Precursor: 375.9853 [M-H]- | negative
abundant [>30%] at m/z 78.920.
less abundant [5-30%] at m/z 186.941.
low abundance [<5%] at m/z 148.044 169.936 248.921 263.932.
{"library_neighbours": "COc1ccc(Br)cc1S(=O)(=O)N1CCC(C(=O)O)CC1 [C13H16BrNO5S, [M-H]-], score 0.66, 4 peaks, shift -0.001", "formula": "C13H16BrNO5S", "fragments": "248.921 C7H6BrO3S-; 169.936 C6H3BrO-; 78.920 Br-", "diagnostic_ions": "78.920 = bromide", "rdbe": "6", "groups": "carboxylic acid; methoxy; sulfonamide; benzene ring; piperidine; aryl bromide", "smiles": "COc1cc(Br)cc(S(=O)(=O)N2CCCC(C(=O)O)C2)c1", "instrument": "Bruker timsTOF Pro 2", "collision_energy": "60 eV", "ccs": "170.4"}
